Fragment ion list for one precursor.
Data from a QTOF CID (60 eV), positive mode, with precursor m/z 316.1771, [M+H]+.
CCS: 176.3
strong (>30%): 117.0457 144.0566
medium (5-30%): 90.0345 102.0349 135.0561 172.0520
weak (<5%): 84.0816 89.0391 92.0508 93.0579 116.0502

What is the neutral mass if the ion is [M+H]+? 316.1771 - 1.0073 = 315.1698 Da.
Even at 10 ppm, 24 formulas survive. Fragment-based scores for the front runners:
C16H21N5O2 +0.9 ppm, 100%
C13H22FN5O3 -2.7 ppm, 19%
C11H22ClN9 +3.7 ppm, 30%
C14H20F3N5 +8.7 ppm, 57%
The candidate C16H21N5O2 wins on explained fragment intensity; error +0.9 ppm, RDBE 9.
Identify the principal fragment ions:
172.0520 C9H6N3O+, loss of C7H16N2O
144.0566 C8H6N3+, loss of C8H16N2O2
135.0561 C7H7N2O+, loss of C9H15N3O
102.0349 C7H4N+, loss of C9H18N4O2
90.0345 C6H4N+, loss of C10H18N4O2
Bond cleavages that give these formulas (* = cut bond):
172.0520 *C(=O)c1ccc(-c2ncn[nH]2)cc1
144.0566 *c1ccc(-c2ncn[nH]2)cc1
The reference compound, CN(C)CC1CN(C(=O)c2ccc(-c3ncn[nH]3)cc2)CCO1, has the formula C16H21N5O2.
